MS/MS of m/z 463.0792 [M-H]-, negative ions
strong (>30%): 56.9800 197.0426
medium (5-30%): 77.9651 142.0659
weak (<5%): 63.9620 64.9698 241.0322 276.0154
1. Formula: C24H20N2O4S2
2. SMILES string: Cc1ccc(C#Cc2ccc(S(=O)(=O)NC(Cc3c[nH]c4ccccc34)C(=O)O)s2)cc1
3. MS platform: Orbitrap ID-X
4. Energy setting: NCE 60%
